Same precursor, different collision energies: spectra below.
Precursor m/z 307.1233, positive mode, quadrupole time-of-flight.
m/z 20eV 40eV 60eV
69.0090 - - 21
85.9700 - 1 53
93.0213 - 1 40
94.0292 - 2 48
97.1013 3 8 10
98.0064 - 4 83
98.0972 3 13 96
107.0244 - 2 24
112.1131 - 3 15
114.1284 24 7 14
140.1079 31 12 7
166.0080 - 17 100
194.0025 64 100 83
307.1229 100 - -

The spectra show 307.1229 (C14H19N4O2S+) as the strongest signal at low energy, with 166.0080 (C6H4N3OS+) taking its place at high energy.
1. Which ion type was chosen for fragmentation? [M+H]+
2. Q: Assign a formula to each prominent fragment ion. 194.0025 C7H4N3O2S+; 166.0080 C6H4N3OS+; 140.1079 C8H14NO+; 114.1284 C7H16N+; 112.1131 C7H14N+; 98.0972 C6H12N+; 97.1013 C7H13+; 94.0292 C5H4NO+
3. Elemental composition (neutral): C14H18N4O2S
4. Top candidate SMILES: c1ccc(-c2nnc(NC(=O)N3CCC(C)C(C)C3)s2)o1
